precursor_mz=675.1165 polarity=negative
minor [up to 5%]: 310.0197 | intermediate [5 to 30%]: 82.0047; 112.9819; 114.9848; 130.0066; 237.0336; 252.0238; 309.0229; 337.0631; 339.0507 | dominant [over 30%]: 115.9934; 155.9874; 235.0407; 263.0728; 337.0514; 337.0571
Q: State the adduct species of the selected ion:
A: [2M-H]-
Q: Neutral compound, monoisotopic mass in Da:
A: 338.0604
Q: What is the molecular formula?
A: C14H15ClN4O2S
Q: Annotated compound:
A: N-[1-(4-chlorophenyl)cyclobutyl]-2-[(5-oxo-4,5-dihydro-1H-1,2,4-triazol-3-yl)sulfanyl]acetamide
Q: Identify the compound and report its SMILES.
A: O=C(CSc1n[nH]c(=O)[nH]1)NC1(c2ccc(Cl)cc2)CCC1
Q: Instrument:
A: Bruker timsTOF Pro 2
Q: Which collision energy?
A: 60 eV
Q: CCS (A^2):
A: 245.2
